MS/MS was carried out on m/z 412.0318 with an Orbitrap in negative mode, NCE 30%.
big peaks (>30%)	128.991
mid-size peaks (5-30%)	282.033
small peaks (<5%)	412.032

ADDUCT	[M-H]-
FORMULA	C20H13ClFN3O2S
RDBE	15
SMILES	CN1C(=O)c2cccnc2Sc2cc(NC(=O)c3c(F)cccc3Cl)ccc21
